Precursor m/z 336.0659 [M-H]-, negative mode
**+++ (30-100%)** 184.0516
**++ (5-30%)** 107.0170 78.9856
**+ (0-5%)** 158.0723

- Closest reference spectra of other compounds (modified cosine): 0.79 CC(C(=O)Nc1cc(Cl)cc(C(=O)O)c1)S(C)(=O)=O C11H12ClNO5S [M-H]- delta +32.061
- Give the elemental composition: C14H15N3O5S
- Can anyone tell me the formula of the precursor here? C14H14N3O5S-
- Which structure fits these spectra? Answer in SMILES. c1cn(-c2cccc(NC(=O)C(C)S(C)(=O)=O)c2)nc1C(=O)O
- Exam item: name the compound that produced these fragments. 1-[3-(2-methanesulfonylpropanamido)phenyl]-1H-pyrazole-3-carboxylic acid
- Which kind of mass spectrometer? Orbitrap ID-X
- Which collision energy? NCE 30
